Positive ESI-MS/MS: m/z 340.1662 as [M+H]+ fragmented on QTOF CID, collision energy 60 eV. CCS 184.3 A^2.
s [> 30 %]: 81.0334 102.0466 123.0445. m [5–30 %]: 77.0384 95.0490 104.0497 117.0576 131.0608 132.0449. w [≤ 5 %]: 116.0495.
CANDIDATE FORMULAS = C19H21N3O3 (+1.9 ppm), C14H21F4N3O2 (+5.7 ppm), C19H21F4N (-6.2 ppm), C14H27FNO5P (-6.4 ppm); 44 CHNOPSFCl formulas within 10 ppm
FORMULA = C19H21N3O3
DIAGNOSTIC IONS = 77.0384 = phenyl
SMILES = CCCc1nc(C(NC(=O)c2cc(C)oc2C)c2ccccc2)no1
